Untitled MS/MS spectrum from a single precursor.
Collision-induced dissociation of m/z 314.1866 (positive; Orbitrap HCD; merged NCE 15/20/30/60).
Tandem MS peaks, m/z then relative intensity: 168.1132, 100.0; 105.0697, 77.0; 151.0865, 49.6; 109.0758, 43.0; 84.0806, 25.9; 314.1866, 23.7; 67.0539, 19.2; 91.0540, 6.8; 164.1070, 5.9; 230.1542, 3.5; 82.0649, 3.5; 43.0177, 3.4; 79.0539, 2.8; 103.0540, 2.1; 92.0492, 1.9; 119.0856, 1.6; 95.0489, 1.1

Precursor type [M+H]+; M(neutral) = 314.1866 - 1.0073 = 313.1793 Da.
14 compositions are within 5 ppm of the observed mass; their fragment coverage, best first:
C18H23N3O2 +0.9 ppm, 100%
C15H24FN3O3 -2.7 ppm, 99%
C13H24ClN7 +3.7 ppm, 70%
C11H23N9S -1.2 ppm, 53%
C16H28NO3P -4.3 ppm, 44%
Of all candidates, C18H23N3O2 explains the product ions best (+0.9 ppm, RDBE 9).
Breaking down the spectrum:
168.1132 C8H14N3O+, loss of C10H10O
151.0865 C8H11N2O+, loss of C10H13NO
109.0758 C6H9N2+, loss of C12H15NO2
105.0697 C8H9+, loss of C10H15N3O2
84.0806 C5H10N+, loss of C13H14N2O2
Suggested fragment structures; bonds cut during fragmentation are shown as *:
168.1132 *NC1(c2noc(C)n2)CCCC1
151.0865 *C1(c2noc(C)n2)CCCC1
105.0697 *C(C)c1ccccc1
84.0806 *NC1(*)CCCC1
Candidate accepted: Cc1nc(C2(NC(=O)CC(C)c3ccccc3)CCCC2)no1, C18H23N3O2.
